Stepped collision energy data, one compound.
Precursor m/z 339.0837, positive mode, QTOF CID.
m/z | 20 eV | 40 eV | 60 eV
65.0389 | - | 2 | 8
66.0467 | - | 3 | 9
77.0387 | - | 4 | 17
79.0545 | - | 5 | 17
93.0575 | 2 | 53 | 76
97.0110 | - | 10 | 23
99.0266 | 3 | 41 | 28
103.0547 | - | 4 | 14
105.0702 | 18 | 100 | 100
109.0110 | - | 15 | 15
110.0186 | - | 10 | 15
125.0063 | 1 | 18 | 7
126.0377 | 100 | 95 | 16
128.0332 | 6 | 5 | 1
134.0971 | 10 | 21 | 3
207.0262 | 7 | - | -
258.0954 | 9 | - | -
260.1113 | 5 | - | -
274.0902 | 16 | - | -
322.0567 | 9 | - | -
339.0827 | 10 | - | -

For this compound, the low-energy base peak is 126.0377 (C6H8NS+) and the high-energy base peak is 105.0702 (C8H9+).
adduct: [M+H]+
fragments: 134.0971 C9H12N+, 126.0377 C6H8NS+, 110.0186 C6H6S+, 109.0110 C6H5S+, 105.0702 C8H9+, 103.0547 C8H7+, 99.0266 C5H7S+, 97.0110 C5H5S+
formula: C15H18N2O3S2
smiles: Cc1ccc(CC(=O)NCCc2ccc(S(N)(=O)=O)s2)cc1
